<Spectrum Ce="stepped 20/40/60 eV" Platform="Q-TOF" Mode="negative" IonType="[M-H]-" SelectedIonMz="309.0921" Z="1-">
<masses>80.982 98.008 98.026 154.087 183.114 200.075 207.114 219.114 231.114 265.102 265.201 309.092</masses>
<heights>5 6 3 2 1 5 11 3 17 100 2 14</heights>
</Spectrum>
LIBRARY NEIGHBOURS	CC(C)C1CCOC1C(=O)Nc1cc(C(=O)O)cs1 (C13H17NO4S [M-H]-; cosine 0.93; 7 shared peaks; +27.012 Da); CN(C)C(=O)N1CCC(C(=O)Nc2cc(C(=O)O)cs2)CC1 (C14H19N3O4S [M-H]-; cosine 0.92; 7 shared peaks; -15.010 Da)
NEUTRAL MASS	310.0987
CANDIDATE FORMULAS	C14H18N2O4S (+2.1 ppm), C13H23ClO4S (-3.8 ppm), C12H15FN6OS (-5.9 ppm), C13H21Cl2FN2O (-6.8 ppm); 55 CHNOPSFCl formulas within 10 ppm
FORMULA	C14H18N2O4S
NAME	5-[1-(2-methylpropyl)-5-oxopyrrolidine-3-amido]thiophene-3-carboxylic acid
SMILES	CC(C)CN1CC(C(=O)Nc2cc(C(=O)O)cs2)CC1=O
